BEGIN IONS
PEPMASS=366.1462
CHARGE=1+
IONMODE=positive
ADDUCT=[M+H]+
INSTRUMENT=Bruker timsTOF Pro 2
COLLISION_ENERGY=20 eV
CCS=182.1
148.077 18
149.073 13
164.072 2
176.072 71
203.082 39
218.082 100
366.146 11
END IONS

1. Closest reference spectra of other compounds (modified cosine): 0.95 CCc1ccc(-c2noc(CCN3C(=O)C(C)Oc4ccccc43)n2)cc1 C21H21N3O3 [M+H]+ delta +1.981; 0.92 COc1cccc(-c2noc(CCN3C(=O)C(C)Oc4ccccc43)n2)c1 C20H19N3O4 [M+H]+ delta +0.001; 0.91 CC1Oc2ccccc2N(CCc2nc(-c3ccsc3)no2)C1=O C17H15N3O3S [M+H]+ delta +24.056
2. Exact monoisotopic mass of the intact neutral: 365.1376
3. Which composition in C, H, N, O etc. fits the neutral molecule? C20H19N3O4
4. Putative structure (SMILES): COc1ccccc1-c1noc(CCN2C(=O)C(C)Oc3ccccc32)n1
